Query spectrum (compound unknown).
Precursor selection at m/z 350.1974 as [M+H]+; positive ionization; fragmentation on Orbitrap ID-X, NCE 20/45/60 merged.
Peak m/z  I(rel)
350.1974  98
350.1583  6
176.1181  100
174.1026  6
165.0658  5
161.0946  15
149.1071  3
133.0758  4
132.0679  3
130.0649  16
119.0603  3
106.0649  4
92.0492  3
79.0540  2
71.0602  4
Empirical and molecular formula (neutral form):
C20H23N5O
Compound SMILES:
CN(C)c1ncc2c(n1)CCC(NC(=O)Cn1ccc3ccccc31)C2
